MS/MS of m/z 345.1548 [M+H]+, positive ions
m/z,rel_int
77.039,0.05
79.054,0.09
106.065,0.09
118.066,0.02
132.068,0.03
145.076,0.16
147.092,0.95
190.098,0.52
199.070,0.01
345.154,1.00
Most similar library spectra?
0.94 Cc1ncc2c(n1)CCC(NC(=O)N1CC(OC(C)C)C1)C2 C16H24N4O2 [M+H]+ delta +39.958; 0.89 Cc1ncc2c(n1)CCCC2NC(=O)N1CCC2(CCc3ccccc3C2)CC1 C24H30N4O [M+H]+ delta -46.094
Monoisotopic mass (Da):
344.1460
What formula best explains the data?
C15H19F3N4O2
Q: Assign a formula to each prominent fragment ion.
190.098 C10H12N3O+, 147.092 C9H11N2+, 145.076 C9H9N2+, 106.065 C7H8N+
Annotation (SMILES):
COC1(C(F)(F)F)CN(C(=O)NC2CCc3nc(C)ncc3C2)C1
Structure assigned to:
3-methoxy-N-(2-methyl-5,6,7,8-tetrahydroquinazolin-6-yl)-3-(trifluoromethyl)azetidine-1-carboxamide
Which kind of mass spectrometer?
Bruker timsTOF Pro 2
Energy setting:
stepped 20/40/60 eV
